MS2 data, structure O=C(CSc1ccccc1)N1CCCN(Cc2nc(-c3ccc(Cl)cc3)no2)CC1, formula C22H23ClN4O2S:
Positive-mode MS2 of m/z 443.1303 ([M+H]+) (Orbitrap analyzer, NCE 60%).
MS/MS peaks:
**30-100%** 220.079 [C12H14NOS+]
**5-30%** 58.065 [C3H8N+] 68.049 [C4H6N+] 70.065 [C4H8N+] 83.073 [C5H9N+] 111.067 113.107 [C6H13N2+] 123.026 [C7H7S+] 208.079 [C11H14NOS+]
**0-5%** 55.041 [C3H5N+] 56.062 [C4H8+] 82.065 [C5H8N+] 84.080 [C5H10N+] 96.080 [C6H10N+] 99.067 135.026 [C8H7S+] 149.042
